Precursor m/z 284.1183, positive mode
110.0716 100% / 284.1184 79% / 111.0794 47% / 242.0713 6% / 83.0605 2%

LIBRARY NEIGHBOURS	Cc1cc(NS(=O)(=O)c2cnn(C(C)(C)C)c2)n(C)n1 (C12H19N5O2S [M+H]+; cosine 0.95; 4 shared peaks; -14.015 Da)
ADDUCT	[M+H]+
NEUTRAL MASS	283.1103
CANDIDATE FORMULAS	C11H17N5O2S (+2.6 ppm), C9H22N3O3PS (-3.3 ppm), C8H21N5O2S2 (-9.3 ppm); 21 CHNOPSFCl formulas within 10 ppm
FORMULA	C11H17N5O2S
FRAGMENTS	242.0713 C8H12N5O2S+, 110.0716 C5H8N3+
SMILES	O=S(=O)(c1cnn(C(C)C)c1)N(C)c1ccn(C)n1
INSTRUMENT	Bruker timsTOF Pro 2
COLLISION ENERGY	20 eV
CCS	164.2
